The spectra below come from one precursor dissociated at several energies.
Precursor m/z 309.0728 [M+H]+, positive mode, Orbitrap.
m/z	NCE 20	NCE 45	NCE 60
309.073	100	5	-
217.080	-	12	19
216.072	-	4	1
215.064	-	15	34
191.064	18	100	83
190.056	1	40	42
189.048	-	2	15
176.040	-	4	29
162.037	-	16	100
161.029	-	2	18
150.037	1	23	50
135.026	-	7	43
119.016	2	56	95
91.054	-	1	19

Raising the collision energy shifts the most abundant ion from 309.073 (C14H17N2O2S2+) to 162.037 (C9H8NS+).
- Elemental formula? C14H16N2O2S2
- State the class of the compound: Organonitrogen compounds / Amines
- Compound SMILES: CN(c1nc(-c2ccccc2)cs1)C1CCS(=O)(=O)C1
